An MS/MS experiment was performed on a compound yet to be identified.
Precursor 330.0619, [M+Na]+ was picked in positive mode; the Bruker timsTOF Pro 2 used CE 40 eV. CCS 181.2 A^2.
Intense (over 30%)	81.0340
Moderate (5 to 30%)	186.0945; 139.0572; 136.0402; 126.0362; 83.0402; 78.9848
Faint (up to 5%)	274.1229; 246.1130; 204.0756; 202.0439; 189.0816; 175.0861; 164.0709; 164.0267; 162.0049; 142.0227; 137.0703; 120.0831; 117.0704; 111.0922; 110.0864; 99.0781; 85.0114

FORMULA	C14H14ClN3O3
SMILES	NC(=O)NC(=O)CN(Cc1ccco1)c1ccc(Cl)cc1
NAME	{2-[(4-chlorophenyl)[(furan-2-yl)methyl]amino]acetyl}urea
